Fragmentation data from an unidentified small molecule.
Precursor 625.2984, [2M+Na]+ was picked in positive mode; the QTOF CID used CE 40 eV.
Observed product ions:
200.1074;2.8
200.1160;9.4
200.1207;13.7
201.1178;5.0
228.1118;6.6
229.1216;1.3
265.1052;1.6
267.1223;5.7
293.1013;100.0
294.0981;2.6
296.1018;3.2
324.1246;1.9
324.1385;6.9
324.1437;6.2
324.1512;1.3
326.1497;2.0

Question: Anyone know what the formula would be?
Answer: C15H19N5O2
Question: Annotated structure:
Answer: CNC(=O)NC(=O)CN(C)Cc1nc(C)c2ccccc2n1
Question: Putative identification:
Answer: 3-methyl-1-(2-{methyl[(4-methylquinazolin-2-yl)methyl]amino}acetyl)urea
